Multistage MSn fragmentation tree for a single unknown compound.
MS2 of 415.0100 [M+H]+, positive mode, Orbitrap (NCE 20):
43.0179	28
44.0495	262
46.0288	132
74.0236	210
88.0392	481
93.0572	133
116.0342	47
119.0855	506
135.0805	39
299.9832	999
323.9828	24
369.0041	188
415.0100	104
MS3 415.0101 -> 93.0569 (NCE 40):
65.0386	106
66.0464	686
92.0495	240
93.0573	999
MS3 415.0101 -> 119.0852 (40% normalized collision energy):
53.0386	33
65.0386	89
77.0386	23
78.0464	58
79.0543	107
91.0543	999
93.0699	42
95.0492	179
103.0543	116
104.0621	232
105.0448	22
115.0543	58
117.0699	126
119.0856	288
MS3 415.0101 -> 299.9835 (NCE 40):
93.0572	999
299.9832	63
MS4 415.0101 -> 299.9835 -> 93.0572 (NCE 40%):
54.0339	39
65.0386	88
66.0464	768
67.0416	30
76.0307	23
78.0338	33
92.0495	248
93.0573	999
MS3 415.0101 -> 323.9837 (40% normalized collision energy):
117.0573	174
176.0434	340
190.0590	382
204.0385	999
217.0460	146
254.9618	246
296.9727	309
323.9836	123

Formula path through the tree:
C16H14BrF2N2O4+ -(C10H7BrF2NO4)-> C6H7N+
C16H14BrF2N2O4+ -(C4H5NO3)-> C12H9BrF2NO+ -(C6H2BrF2O)-> C6H7N+
C16H14BrF2N2O4+ -(C2H5NO3)-> C14H9BrF2NO+
Formula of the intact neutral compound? C16H13BrF2N2O4
SMILES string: NC(CC(=O)Nc1ccc(Oc2cc(F)c(F)cc2Br)cc1)C(=O)O
